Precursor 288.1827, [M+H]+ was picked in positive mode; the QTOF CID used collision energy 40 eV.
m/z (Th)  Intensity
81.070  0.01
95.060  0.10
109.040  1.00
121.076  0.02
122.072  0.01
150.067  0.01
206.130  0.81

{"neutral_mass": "287.1746", "candidate_formulas": "C12H22FN5O2 (-1.1 ppm), C7H23ClFN9 (+1.8 ppm), C15H21N5O (+2.8 ppm), C13H26N3O2P (-2.9 ppm), C15H29NS2 (+4.5 ppm); 10 CHNOPSFCl formulas within 10 ppm", "formula": "C15H21N5O", "smiles": "Cc1cnn(CC2CCCCN2C(=O)c2ccnn2C)c1", "name": "2-[(4-methyl-1H-pyrazol-1-yl)methyl]-1-(1-methyl-1H-pyrazole-5-carbonyl)piperidine"}
